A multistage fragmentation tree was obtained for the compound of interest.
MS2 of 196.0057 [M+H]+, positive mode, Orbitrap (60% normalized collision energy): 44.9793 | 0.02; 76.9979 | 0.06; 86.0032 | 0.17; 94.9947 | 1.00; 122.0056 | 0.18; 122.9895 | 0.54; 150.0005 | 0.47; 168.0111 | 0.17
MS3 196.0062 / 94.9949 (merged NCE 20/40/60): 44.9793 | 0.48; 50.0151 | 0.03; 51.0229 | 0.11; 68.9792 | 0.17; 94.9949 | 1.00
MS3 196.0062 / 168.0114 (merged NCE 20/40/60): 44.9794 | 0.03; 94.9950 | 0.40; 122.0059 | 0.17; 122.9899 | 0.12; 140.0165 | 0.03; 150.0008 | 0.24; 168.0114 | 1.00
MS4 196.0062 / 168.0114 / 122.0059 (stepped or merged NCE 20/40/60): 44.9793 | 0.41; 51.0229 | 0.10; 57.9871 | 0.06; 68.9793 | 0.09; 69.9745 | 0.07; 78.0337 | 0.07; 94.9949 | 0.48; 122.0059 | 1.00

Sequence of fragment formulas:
C8H6NO3S+, minus CO gives C7H6NO2S+, minus CH2O2 gives C6H4NS+
{"formula": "C8H5NO3S", "name": "7-oxo-6H,7H-thieno[2,3-c]pyridine-5-carboxylic acid", "smiles": "O=C(O)c1cc2ccsc2c(=O)[nH]1"}
